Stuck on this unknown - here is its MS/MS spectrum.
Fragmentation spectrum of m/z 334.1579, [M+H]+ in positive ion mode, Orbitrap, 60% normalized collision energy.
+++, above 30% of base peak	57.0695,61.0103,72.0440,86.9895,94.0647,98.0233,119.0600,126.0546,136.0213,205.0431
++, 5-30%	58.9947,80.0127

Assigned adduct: [M+H]+. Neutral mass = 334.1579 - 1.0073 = 333.1506 Da.
Candidates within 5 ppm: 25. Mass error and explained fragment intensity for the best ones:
C16H25ClFNO3 -0.2 ppm, 72%
C15H25FNO4P +0.3 ppm, 72%
C17H23N3O2S -1.4 ppm, 100%
C14H21F2N3O4 +1.8 ppm, 67%
C14H24FN3O3S -4.9 ppm, 85%
Fragments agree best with C17H23N3O2S, which has 8 rings plus double bonds and a -1.4 ppm error.
Fragment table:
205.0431 C10H9N2OS+, loss of C7H15NO
126.0546 C6H8NO2+, loss of C11H16N2S
119.0600 C7H7N2+, loss of C10H17NO2S
98.0233 C4H4NO2+, loss of C13H20N2S
94.0647 C6H8N+, loss of C11H16N2O2S
Substructures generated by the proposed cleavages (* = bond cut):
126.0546 *C(=O)C(*)CC(=O)NCC
Output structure C(C)CCN1C(=O)C(CC(=O)NCC)SC1=Nc1ccccc1, formula C17H23N3O2S.
